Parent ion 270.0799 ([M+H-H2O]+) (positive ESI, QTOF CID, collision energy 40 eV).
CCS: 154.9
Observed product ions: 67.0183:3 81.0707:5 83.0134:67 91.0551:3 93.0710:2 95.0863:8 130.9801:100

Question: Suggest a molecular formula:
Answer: C12H17NO5S
Question: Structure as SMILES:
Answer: O=C(O)C1CCCCC1CNS(=O)(=O)c1ccco1
Question: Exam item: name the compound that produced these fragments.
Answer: rac-(1R,2S)-2-[(furan-2-sulfonamido)methyl]cyclohexane-1-carboxylic acid
